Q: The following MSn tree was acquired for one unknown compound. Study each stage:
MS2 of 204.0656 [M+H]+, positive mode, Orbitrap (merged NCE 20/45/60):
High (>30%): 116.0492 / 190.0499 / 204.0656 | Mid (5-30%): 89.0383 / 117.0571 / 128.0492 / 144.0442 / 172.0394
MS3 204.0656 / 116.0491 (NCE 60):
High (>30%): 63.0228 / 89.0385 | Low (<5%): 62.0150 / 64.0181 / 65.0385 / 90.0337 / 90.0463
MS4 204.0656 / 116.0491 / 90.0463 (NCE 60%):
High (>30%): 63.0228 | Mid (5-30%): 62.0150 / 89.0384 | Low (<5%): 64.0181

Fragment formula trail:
C11H10NO3+, minus C3H4O3 gives C8H6N+, minus CN gives C7H6+
FORMULA	C11H9NO3
SMILES	COc1c(C(=O)O)cnc2ccccc12
NAME	4-methoxyquinoline-3-carboxylic acid
